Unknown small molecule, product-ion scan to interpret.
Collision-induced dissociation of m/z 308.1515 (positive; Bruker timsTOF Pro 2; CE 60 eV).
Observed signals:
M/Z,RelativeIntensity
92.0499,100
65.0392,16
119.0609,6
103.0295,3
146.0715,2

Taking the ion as [M+H]+, the neutral mass is 308.1515 - 1.0073 = 307.1442 Da.
My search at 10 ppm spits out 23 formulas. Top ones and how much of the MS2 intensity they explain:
C14H18FN5O2 -0.7 ppm, 100%
C15H22N3O2P -2.4 ppm, 100%
C17H17N5O +3.0 ppm, 100%
C16H22ClN3O -3.0 ppm, 100%
Fragment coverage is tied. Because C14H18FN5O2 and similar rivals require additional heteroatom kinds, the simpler C17H17N5O is chosen (+3.0 ppm; RDBE 12).
The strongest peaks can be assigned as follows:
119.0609 C7H7N2+, loss of C10H11N3O
92.0499 C6H6N+, loss of C11H12N4O
Here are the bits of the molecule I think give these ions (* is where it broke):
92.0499 *c1cccc(C)n1
Structure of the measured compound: 2-[4-(6-methylpyridine-2-carbonyl)piperazin-1-yl]pyridine-4-carbonitrile, C17H17N5O, Cc1cccc(C(=O)N2CCN(c3cc(C#N)ccn3)CC2)n1.
